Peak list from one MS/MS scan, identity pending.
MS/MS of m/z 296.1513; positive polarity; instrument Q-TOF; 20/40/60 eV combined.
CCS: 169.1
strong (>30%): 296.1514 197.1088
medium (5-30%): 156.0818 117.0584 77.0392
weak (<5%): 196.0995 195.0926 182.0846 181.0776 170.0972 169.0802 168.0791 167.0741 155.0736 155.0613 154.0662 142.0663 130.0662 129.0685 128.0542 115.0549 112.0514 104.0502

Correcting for [M+H]+, the parent compound comes out at 296.1513 - 1.0073 = 295.1440 Da.
21 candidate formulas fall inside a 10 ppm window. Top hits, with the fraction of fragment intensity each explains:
C16H17N5O +2.4 ppm, 93%
C12H22FNO6 +3.1 ppm, 67%
C12H25NO5S -4.5 ppm, 71%
C8H21N7O3S +4.6 ppm, 86%
C11H17F4N5 +6.8 ppm, 72%
The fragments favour C16H17N5O (+2.4 ppm; RDBE 11).
Observed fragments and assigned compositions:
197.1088 C13H13N2+, loss of C3H5N3O
77.0392 C6H5+, loss of C10H13N5O; phenyl
Which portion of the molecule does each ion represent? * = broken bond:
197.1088 *Cc1nn(-c2ccccc2)c2c1CCC2
77.0392 *c1ccccc1
The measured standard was 4-methyl-1-({1-phenyl-1H,4H,5H,6H-cyclopenta[c]pyrazol-3-yl}methyl)-4,5-dihydro-1H-1,2,4-triazol-5-one (C16H17N5O), SMILES Cn1cnn(Cc2nn(-c3ccccc3)c3c2CCC3)c1=O.
